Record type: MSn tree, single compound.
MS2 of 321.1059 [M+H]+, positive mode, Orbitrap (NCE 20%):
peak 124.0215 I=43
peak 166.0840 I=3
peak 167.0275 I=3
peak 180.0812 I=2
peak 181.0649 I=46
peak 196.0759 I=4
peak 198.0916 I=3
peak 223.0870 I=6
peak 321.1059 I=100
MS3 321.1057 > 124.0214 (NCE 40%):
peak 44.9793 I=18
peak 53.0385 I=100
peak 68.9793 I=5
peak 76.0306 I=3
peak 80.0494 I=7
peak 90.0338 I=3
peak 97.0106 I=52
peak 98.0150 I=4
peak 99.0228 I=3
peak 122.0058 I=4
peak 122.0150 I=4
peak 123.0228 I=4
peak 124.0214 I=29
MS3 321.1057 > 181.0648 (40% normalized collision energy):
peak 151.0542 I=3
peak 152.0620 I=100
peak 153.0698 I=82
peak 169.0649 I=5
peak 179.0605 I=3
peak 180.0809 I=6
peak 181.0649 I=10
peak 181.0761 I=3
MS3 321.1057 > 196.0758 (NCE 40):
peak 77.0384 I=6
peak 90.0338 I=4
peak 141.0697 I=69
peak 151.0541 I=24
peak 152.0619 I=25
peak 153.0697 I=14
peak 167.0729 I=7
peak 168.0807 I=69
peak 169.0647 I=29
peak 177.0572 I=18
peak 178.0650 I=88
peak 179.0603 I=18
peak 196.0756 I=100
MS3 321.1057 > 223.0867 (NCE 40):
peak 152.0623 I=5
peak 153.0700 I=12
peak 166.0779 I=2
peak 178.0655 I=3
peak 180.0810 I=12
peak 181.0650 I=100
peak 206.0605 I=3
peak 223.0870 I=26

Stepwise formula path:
C19H17N2OS+ -(C13H11NO)-> C6H6NS+
C19H17N2OS+ -(C6H8N2S)-> C13H9O+
C19H17N2OS+ -(C6H7NS)-> C13H10NO+
C19H17N2OS+ -(C5H6S)-> C14H11N2O+
1. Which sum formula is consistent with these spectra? C19H16N2OS
2. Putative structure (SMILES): Cc1ccc(C=NNC(=O)c2ccc(-c3ccccc3)cc2)s1
